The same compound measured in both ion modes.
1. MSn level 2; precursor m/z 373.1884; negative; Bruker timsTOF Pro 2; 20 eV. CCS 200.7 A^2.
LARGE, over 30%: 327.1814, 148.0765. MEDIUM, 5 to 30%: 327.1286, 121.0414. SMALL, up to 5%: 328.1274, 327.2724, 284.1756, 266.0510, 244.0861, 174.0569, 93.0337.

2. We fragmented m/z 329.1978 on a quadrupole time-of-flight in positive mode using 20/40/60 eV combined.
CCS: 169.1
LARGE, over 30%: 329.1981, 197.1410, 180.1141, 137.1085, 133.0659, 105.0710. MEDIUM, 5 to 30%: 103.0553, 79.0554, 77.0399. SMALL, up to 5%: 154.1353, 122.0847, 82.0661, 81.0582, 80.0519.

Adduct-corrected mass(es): 328.1902 from 373.1884 as [M+HCOO]-, 328.1905 from 329.1978 as [M+H]+.
Neutral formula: C18H24N4O2. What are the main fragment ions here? from the [M+H]+ precursor, 197.1410 C9H17N4O+, 180.1141 C9H14N3O+, 137.1085 C8H13N2+, 133.0659 C9H9O+, 105.0710 C8H9+. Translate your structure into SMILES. Cc1nn(C)c(C)c1CCNC(=O)NC1c2ccccc2OC1C.
